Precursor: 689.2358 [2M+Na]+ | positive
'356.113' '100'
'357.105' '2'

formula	C18H15N5O2
instrument	Bruker timsTOF Pro 2
collision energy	20/40/60 eV combined
ccs	261.1
